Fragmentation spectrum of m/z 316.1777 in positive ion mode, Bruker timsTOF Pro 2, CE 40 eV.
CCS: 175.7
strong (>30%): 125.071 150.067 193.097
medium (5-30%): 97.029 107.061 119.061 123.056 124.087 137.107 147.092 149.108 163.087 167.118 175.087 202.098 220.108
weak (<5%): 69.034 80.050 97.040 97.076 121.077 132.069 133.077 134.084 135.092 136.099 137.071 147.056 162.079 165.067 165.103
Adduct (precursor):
[M+H]+
Formula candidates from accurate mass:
C16H21N5O2 (+2.9 ppm), C12H27ClFN3O3 (-6.6 ppm), C13H22F5N3 (-9.4 ppm); 24 CHNOPSFCl formulas within 10 ppm
Deduce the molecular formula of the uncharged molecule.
C16H21N5O2
Annotated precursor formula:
C16H22N5O2+
Can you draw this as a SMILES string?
CCn1ccnc1C1OCCC1C(=O)Nc1cc(C)c(C)nn1
